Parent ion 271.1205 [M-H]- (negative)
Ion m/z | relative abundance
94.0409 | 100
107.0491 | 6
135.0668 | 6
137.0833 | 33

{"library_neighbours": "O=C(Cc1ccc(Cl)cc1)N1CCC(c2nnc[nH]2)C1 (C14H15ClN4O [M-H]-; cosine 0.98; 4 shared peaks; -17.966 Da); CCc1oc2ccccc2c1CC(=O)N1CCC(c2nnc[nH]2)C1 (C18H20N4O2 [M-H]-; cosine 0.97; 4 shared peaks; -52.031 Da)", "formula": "C14H16N4O2", "fragments": "137.0833 C6H9N4-; 135.0668 C6H7N4-; 94.0409 C4H4N3-", "smiles": "Cc1cc(C(=O)N2CCC(c3nnc[nH]3)C2)ccc1O", "name": "2-methyl-4-[3-(4H-1,2,4-triazol-3-yl)pyrrolidine-1-carbonyl]phenol", "instrument": "Bruker timsTOF Pro 2", "collision_energy": "60 eV", "ccs": "169.9"}
